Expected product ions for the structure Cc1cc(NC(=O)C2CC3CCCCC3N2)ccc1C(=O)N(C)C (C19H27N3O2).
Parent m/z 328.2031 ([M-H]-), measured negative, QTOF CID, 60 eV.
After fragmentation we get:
#peak_mz Abund Ion
105.058 0.29 C7H7N-
106.066 0.09 C7H8N-
133.053 0.22 C8H7NO-
161.071 0.12 C9H9N2O-
162.079 0.28 C9H10N2O-
177.103 1.00 C10H13N2O-
CCS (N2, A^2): 191.6
